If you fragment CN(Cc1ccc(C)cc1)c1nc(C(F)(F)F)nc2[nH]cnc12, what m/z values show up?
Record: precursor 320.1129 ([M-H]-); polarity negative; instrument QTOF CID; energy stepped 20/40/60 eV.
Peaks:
320.113 (100) [C15H13F3N5-]  214.035 (52) [C7H3F3N5-]  117.021 (33) [C5HN4-]  187.023 (19) [C6H2F3N4-]  186.016 (18)
90.010 (4)  290.079 (3) [C14H9F3N4-]
CCS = 172.9
